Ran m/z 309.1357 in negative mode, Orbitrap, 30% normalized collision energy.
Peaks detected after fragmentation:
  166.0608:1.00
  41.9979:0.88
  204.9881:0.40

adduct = [M-H]-
neutral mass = 310.1430
candidate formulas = C17H18N4O2 (0.0 ppm), C8H20FN8O2P (-0.4 ppm), C12H18F4N4O (+4.2 ppm); 17 CHNOPSFCl formulas within 5 ppm
formula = C17H18N4O2
precursor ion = C17H17N4O2-
fragments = 41.9979 CNO-
diagnostic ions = 41.9979 = cyanate
groups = amide, benzene ring, indole, pyrazole
smiles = Cc1cc2cc(CNC(=O)c3cnn4c3OCCC4)ccc2[nH]1
